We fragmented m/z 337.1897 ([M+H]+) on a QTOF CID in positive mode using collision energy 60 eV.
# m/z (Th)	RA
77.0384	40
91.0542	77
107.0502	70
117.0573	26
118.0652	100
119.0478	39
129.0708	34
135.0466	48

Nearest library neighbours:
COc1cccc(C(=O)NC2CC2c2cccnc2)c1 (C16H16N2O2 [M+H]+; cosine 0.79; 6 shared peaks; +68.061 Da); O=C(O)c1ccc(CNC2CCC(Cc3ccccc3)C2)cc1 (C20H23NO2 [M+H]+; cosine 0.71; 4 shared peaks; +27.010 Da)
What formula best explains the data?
C21H24N2O2
Major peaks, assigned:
118.0652 C8H8N+; 107.0502 C7H7O+; 91.0542 C7H7+
Fingerprint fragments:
91.0542 = benzyl/tropylium, 77.0384 = phenyl
What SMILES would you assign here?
O=C(OC1CCc2cccnc21)c1ccc(CN2CCCCC2)cc1
